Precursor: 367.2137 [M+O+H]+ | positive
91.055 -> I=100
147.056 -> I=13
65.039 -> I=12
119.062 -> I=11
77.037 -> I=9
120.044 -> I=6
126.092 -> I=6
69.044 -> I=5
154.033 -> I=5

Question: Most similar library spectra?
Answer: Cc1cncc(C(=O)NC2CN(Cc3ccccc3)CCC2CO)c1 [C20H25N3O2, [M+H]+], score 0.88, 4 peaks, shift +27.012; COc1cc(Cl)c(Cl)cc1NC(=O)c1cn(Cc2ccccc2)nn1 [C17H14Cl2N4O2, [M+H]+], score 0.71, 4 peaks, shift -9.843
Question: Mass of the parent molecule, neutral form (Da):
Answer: 350.2107
Question: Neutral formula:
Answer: C21H26N4O
Question: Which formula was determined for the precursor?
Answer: C21H27N4O2+
Question: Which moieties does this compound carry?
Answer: amide; tertiary amine; benzene ring; pyrimidine
Question: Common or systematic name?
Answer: 1-benzyl-4-(2-cyclopropylpyrimidine-5-carbonyl)-6-methyl-1,4-diazepane
Question: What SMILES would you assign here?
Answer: CC1CN(Cc2ccccc2)CCN(C(=O)c2cnc(C3CC3)nc2)C1
Question: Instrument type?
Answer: Bruker timsTOF Pro 2
Question: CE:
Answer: 60 eV
Question: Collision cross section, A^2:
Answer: 194.3
